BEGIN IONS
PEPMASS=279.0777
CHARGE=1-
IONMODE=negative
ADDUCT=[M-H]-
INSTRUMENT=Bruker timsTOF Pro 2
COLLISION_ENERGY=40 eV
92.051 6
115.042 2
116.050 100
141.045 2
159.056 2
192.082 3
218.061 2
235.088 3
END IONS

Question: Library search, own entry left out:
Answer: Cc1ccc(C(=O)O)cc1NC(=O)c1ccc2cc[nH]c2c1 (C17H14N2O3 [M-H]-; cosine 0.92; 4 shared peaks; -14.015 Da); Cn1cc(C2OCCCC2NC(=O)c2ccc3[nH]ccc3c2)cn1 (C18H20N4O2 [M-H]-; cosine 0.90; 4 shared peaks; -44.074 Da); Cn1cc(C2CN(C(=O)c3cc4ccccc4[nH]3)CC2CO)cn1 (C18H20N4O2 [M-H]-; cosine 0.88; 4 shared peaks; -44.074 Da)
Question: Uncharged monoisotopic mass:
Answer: 280.0848
Question: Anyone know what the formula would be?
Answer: C16H12N2O3
Question: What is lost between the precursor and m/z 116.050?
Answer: C8H5NO3
Question: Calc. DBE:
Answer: 12
Question: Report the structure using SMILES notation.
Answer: O=C(O)c1cccc(NC(=O)c2cccc3cc[nH]c23)c1
Question: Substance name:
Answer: 3-(1H-indole-7-amido)benzoic acid
